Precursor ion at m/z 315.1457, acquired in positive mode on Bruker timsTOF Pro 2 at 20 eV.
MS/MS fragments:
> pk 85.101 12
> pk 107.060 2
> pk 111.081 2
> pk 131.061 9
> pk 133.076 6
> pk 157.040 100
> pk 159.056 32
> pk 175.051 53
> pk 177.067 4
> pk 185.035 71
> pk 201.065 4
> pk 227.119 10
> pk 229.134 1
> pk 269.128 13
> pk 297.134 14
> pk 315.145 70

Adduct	[M+H]+
Formula	C16H18N4O3
Fragments	297.134 C16H17N4O2+, 157.040 C9H5N2O+, 85.101 C6H13+
Smiles	CC(CC(=O)Nc1ccc(-n2cc(C(=O)O)nn2)cc1)C1CC1
